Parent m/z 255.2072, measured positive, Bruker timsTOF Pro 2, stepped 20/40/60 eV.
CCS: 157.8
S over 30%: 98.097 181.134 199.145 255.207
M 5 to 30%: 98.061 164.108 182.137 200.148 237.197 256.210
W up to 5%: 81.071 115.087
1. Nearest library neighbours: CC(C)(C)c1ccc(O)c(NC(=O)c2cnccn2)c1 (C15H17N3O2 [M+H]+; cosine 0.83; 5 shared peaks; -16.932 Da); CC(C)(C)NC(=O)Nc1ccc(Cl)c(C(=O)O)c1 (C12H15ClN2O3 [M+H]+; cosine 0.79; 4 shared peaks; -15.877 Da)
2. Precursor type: [M+H]+
3. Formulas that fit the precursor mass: C14H26N2O2 (+1.9 ppm), C7H23FN8O (+8.0 ppm)
4. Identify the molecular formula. C14H26N2O2
5. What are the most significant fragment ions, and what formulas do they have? 199.145 C10H19N2O2+; 181.134 C10H17N2O+; 98.097 C6H12N+
6. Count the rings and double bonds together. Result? 3
7. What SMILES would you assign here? C1C(=O)N(C(C)(C)C)CC1CNCC1(O)CCC1
